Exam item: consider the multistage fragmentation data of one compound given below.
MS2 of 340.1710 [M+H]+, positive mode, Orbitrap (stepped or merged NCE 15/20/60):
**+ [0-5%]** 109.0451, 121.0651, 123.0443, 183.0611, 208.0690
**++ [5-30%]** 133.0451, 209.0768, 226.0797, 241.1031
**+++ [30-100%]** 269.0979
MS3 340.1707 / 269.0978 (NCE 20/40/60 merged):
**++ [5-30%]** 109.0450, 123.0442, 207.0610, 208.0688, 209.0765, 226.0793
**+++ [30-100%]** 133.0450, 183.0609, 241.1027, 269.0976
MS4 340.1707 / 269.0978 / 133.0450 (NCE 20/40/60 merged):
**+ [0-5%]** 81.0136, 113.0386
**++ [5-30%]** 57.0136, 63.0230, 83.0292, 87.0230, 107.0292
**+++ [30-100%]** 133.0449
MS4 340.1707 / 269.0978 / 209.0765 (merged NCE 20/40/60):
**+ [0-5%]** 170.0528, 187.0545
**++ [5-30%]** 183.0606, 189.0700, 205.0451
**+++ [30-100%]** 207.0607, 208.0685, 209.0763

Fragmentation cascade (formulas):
C21H23FNO2+, minus C4H9N gives C17H14FO2+, minus C8H8O2 gives C9H6F+
C21H23FNO2+, minus C4H9N gives C17H14FO2+, minus C2H4O2 gives C15H10F+
1. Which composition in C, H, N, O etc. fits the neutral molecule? C21H22FNO2
2. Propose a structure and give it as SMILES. COc1ccc2c(c1)C(c1ccc(F)cc1)=C(CN1CCCC1)CO2
